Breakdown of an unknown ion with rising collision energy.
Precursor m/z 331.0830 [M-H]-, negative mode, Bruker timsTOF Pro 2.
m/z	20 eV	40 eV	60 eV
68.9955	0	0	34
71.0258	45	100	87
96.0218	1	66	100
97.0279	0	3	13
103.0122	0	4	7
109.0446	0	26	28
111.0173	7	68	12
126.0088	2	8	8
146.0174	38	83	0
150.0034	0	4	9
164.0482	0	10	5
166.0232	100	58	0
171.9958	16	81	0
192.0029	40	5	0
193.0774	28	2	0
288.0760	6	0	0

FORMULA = C13H12F4N4O2
SMILES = O=C(NCCc1ccc(F)cc1)NCc1nc(C(F)(F)F)no1
